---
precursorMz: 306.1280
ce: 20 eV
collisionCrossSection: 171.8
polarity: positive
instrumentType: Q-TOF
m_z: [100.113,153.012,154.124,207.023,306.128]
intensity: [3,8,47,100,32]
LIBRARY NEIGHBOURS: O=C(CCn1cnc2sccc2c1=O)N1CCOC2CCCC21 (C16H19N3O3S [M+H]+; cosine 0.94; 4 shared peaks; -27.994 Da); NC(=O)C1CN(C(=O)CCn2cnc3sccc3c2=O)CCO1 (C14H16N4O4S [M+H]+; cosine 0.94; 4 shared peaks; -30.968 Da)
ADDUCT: [M+H]+
NEUTRAL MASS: 305.1198
CANDIDATE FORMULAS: C10H22F3N3S2 (0.0 ppm), C15H19N3O2S (+3.0 ppm), C9H22Cl2FN5O (+7.1 ppm); 41 CHNOPSFCl formulas within 10 ppm
FORMULA: C15H19N3O2S
FRAGMENTS: 207.023 C9H7N2O2S+; 154.124 C9H16NO+; 153.012 C6H5N2OS+; 100.113 C6H14N+
SMILES: CC1CCCCN1C(=O)CCn1cnc2sccc2c1=O
